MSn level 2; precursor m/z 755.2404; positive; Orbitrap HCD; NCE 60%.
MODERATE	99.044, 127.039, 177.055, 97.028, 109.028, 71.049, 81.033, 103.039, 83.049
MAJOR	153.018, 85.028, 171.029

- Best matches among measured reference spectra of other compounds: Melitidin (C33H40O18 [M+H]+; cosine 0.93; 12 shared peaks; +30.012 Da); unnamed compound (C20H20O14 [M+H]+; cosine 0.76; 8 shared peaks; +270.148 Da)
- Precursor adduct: [M+H]+
- Neutral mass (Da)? 754.2320
- State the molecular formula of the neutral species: C34H42O19
- Fragment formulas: 171.029 C7H7O5+; 153.018 C7H5O4+; 127.039 C6H7O3+; 99.044 C5H7O2+; 85.028 C4H5O2+
- Assign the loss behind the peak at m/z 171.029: C27H36O14
- What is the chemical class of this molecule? Flavonoids / Flavonoid glycosides
- Assigned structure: COc1cc(C2CC(=O)c3c(O)cc(OC4OC(COC(=O)CC(C)(O)CC(=O)O)C(O)C(O)C4OC4OC(C)C(O)C(O)C4O)cc3O2)ccc1O
